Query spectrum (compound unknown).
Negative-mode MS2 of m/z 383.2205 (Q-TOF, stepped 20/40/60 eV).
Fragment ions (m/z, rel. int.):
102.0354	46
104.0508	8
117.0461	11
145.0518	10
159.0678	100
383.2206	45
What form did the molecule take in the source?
[M-H]-
What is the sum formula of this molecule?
C20H28N6O2
Deduced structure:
CC(NC(=O)Cn1nnc(-c2ccccc2)n1)C1(N2CCOCC2)CCCC1
Best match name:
N-{1-[1-(morpholin-4-yl)cyclopentyl]ethyl}-2-(5-phenyl-2H-1,2,3,4-tetrazol-2-yl)acetamide
